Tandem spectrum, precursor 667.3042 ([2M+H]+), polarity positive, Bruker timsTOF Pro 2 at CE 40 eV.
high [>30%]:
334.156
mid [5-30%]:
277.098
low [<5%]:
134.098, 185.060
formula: C20H19N3O2
smiles: COc1ccc(-c2nn(-c3ccccc3)cc2C(=O)N2CCC2)cc1
name: 4-(azetidine-1-carbonyl)-3-(4-methoxyphenyl)-1-phenyl-1H-pyrazole
